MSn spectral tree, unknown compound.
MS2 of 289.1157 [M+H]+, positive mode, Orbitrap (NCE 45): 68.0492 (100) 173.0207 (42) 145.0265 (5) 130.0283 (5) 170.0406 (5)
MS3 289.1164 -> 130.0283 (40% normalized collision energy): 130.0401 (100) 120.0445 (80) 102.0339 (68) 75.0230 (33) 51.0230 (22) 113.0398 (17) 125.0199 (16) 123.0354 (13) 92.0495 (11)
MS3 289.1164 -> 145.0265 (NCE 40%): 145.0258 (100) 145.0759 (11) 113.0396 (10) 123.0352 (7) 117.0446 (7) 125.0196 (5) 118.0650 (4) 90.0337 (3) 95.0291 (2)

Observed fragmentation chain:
C13H16F3N2O2+ -(C5H12F3NO)-> C8H4NO+
C13H16F3N2O2+ -(C6H12N2O2)-> C7H4F3+
Proposed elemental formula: C13H15F3N2O2. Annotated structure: c1ccc(C(=O)NC2CNCC2OC)c(C(F)(F)F)c1.
